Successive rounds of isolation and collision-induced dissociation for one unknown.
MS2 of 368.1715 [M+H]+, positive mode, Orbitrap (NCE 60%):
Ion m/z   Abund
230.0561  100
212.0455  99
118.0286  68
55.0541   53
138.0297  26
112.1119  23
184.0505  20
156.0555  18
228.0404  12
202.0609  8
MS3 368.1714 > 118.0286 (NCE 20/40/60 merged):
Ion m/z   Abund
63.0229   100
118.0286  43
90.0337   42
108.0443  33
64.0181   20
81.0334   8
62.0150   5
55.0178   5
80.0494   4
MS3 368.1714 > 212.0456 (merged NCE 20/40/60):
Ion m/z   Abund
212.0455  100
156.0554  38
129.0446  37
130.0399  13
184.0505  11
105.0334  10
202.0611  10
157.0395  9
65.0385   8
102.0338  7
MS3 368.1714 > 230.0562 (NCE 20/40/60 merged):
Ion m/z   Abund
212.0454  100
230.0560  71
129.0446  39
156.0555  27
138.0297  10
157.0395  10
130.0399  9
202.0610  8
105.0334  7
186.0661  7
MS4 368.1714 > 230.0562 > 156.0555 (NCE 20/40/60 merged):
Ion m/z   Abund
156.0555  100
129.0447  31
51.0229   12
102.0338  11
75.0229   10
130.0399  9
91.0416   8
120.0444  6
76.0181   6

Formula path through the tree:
C19H22N5O3+ -(C8H16N2O)-> C11H6N3O2+
Based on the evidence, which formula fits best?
C19H21N5O3
Structure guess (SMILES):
CC1CCCCCN1C(=O)c1cc(-c2ccco2)n2cnc(C(N)=O)c2n1
Molecule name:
4-(furan-2-yl)-2-(2-methylazepane-1-carbonyl)imidazo[1,5-a]pyrimidine-8-carboxamide
